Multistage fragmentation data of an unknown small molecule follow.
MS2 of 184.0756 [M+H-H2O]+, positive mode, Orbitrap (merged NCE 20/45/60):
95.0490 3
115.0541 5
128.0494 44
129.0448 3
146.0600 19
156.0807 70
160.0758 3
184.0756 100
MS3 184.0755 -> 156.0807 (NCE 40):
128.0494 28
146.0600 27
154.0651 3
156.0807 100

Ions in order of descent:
C12H10NO+ -(CO)-> C11H10N+
Elemental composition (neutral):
C12H11NO2
Molecular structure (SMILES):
O=C(O)CCc1ccc2ccccc2n1
Compound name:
2-quinolinepropanoic acid
